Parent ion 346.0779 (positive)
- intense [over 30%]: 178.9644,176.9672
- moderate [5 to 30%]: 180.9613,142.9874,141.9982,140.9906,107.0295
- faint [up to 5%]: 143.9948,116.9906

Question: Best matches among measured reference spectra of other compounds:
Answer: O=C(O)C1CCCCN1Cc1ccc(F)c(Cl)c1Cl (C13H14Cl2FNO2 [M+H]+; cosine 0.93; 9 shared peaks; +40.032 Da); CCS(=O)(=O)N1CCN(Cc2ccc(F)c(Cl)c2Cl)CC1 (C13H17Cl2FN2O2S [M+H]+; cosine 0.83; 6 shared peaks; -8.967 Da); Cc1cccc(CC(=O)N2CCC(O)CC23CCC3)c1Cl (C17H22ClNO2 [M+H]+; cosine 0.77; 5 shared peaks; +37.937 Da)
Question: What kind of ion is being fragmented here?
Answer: [M+H]+
Question: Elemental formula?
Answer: C16H18Cl2FNO2
Question: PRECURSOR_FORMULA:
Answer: C16H19Cl2FNO2+
Question: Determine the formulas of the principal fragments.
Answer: 176.9672 C7H4Cl2F+, 141.9982 C7H4ClF+, 140.9906 C7H3ClF+
Question: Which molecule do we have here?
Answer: 1-[(2,3-dichloro-4-fluorophenyl)methyl]-octahydro-1H-indole-2-carboxylic acid
Question: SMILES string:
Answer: O=C(O)C1CC2CCCCC2N1Cc1ccc(F)c(Cl)c1Cl
Question: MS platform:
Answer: Bruker timsTOF Pro 2
Question: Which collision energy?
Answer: 60 eV
Question: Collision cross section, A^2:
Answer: 169.9
